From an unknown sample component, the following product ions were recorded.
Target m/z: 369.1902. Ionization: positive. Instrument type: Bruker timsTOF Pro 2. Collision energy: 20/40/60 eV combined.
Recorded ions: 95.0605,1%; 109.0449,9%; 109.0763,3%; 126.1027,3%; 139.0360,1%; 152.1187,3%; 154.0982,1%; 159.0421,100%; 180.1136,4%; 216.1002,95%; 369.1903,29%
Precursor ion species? [M+H]+
Neutral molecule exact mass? 368.1824
Assign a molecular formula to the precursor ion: C18H24F3N4O+
For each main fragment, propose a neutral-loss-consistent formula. 216.1002 C11H13F3N+; 180.1136 C9H14N3O+; 159.0421 C8H6F3+; 152.1187 C8H14N3+; 109.0763 C6H9N2+; 109.0449 C7H6F+
Propose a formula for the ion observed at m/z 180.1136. C9H14N3O+
Anyone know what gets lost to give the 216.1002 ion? C7H11N3O
Write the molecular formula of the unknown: C18H23F3N4O
How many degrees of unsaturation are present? 8
Structural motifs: amide; tertiary amine; benzene ring; pyrazole; trifluoromethyl
Connectivity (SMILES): Cc1nn(C)c(C)c1NC(=O)C(C)N(C)Cc1ccc(C(F)(F)F)cc1
